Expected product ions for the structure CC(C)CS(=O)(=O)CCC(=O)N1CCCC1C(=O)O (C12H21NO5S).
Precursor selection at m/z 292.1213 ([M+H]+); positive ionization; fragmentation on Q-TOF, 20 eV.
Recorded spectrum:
abundant: m/z 246.116 [C11H20NO3S+],70.066 [C4H8N+],177.058 [C7H13O3S+],105.037 [C4H9OS+]
less abundant: m/z 116.071 [C5H10NO2+],170.082 [C8H12NO3+],124.076 [C7H10NO+],87.027 [C4H7S+],292.122 [C12H22NO5S+]
low abundance: m/z 152.071 [C8H10NO2+],274.112 [C12H20NO4S+]
